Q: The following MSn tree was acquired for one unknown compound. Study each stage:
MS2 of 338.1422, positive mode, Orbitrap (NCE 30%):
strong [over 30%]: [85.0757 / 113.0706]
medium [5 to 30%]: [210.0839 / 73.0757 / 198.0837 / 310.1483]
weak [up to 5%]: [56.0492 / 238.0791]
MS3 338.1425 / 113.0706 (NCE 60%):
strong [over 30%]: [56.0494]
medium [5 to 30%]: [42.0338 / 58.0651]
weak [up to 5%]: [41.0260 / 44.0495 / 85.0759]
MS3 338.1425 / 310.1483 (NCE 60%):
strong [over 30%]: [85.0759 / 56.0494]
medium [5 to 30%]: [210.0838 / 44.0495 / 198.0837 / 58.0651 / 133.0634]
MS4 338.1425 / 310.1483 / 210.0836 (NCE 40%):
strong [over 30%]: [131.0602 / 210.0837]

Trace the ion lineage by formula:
C15H18F2N5O2+, minus C10H9F2N3O gives C5H9N2O+
C15H18F2N5O2+, minus CO gives C14H18F2N5O+, minus C4H8N2O gives C10H10F2N3+
Anyone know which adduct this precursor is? [M+H]+. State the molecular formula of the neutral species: C15H17F2N5O2. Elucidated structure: O=C1CN(CC(=O)Nc2nn(CC(F)F)c3ccccc23)CCN1. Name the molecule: N-[1-(2,2-difluoroethyl)-1H-indazol-3-yl]-2-(3-oxopiperazin-1-yl)acetamide.
